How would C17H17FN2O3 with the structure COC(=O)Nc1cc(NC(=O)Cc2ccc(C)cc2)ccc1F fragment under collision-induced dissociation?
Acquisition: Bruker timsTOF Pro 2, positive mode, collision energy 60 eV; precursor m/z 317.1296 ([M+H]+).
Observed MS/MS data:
dominant [above 30% of base peak] at m/z 105.0703.
intermediate [5-30%] at m/z 77.0386,79.0542,83.0292,98.0404,103.0546,110.0403,111.0482,125.0515,153.0462.
minor [below 5%] at m/z 106.0289,133.0398.
CCS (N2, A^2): 176.2
